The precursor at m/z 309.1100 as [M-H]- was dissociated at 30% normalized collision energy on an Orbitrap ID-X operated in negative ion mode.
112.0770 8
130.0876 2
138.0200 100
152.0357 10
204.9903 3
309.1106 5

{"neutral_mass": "310.1165", "formula": "C14H18N2O6", "smiles": "CC(C)(CCC(=O)O)NC(=O)COc1ccc([N+](=O)[O-])cc1"}
